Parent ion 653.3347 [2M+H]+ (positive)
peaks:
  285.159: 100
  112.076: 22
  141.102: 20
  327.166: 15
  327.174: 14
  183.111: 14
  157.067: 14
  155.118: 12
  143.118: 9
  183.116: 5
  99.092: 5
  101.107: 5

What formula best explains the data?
C19H22N2O3
Assigned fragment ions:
285.159 C17H21N2O2+, 141.102 C7H13N2O+, 112.076 C6H10NO+
Resolved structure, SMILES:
CC(=O)N1CCCN(C(=O)COc2ccc3ccccc3c2)CC1
Name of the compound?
1-(4-acetyl-1,4-diazepan-1-yl)-2-(naphthalen-2-yloxy)ethan-1-one
MS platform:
Bruker timsTOF Pro 2
CE:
60 eV
CCS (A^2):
238.2
